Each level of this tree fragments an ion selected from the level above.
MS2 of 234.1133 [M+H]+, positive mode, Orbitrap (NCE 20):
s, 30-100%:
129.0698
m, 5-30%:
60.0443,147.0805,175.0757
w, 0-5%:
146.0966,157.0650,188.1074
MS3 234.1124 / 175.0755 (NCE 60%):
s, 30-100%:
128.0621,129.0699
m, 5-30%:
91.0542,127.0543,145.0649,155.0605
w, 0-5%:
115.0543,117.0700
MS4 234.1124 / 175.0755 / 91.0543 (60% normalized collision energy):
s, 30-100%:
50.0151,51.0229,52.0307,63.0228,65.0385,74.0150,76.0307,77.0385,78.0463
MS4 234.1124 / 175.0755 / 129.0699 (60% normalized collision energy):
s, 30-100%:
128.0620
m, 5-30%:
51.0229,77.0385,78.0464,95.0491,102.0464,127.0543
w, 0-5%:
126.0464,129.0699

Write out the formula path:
C13H16NO3+, minus C2H5NO gives C11H11O2+, minus C4H4O2 gives C7H7+
C13H16NO3+, minus C2H5NO gives C11H11O2+, minus CH2O2 gives C10H9+
What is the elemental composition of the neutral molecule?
C13H15NO3
SMILES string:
CC(=O)NC1(C(=O)O)CCCc2ccccc21
